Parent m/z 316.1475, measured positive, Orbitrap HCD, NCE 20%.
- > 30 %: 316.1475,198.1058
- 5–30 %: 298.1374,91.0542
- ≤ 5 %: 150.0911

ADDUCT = [M+H]+
FORMULA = C17H21N3OS
FRAGMENTS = 298.1374 C17H20N3S+; 198.1058 C9H16N3S+; 91.0542 C7H7+
DIAGNOSTIC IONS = 91.0542 = benzyl/tropylium
SMILES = CCc1nnc(C2CCN(C(=O)Cc3ccccc3)CC2)s1
